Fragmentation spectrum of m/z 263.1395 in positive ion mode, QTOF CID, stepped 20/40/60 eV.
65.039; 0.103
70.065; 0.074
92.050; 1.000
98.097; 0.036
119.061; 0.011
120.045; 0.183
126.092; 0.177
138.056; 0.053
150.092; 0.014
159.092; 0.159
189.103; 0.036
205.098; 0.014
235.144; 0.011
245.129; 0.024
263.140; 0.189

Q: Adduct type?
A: [M+H]+
Q: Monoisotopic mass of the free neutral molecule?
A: 262.1317
Q: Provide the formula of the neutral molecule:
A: C14H18N2O3
Q: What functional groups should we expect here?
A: carboxylic acid; amide; pyridine
Q: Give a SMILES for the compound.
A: Cc1cccc(C(=O)N(CC(C)C(=O)O)C2CC2)n1
